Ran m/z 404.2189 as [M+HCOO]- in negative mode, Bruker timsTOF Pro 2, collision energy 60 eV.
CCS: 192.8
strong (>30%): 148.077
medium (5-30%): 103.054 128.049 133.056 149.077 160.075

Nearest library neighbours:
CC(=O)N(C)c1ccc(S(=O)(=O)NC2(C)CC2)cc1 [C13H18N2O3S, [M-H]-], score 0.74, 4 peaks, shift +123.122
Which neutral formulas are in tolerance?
C20H29N3O3 (-0.5 ppm), C15H29F4N3O2 (+3.1 ppm), C17H30FN3O4 (-3.7 ppm), C16H25N9O (+6.9 ppm); 27 CHNOPSFCl formulas within 10 ppm
Give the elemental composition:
C20H29N3O3
Tentative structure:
CNC(=O)c1cccc(CCNC(=O)C2COCCN2C2CCCC2)c1
Compound:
4-cyclopentyl-N-{2-[3-(methylcarbamoyl)phenyl]ethyl}morpholine-3-carboxamide
